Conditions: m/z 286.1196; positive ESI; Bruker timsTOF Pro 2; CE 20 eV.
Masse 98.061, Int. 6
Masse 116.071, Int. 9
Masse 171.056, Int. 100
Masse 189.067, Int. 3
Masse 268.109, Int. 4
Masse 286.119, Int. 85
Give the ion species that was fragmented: [M+H]+. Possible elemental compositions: C8H21ClN5O2P (+0.6 ppm), C12H22ClF2NS (-2.2 ppm), C15H15N3O3 (+3.4 ppm), C10H16ClN7O (+6.4 ppm), C9H16N7O2P (+7.1 ppm); 28 CHNOPSFCl formulas within 10 ppm. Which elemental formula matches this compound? C15H15N3O3. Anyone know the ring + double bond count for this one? 10. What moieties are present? carboxylic acid, amide, benzene ring, pyrrolidine, pyrazole. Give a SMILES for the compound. O=C(O)C1CCN(C(=O)c2cc(-c3ccccc3)[nH]n2)C1. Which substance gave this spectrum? 1-(5-phenyl-1H-pyrazole-3-carbonyl)pyrrolidine-3-carboxylic acid.
